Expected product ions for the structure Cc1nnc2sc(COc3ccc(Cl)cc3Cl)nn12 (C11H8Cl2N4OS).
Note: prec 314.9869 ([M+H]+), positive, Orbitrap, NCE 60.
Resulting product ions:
154.031 (23, C5H6N4S+), 145.030 (3), 127.020 (100), 114.012 (10), 99.013 (5), 85.993 (13), 84.055 (4), 83.047 (5), 58.995 (3), 57.987 (26), 43.029 (3), 42.034 (22)
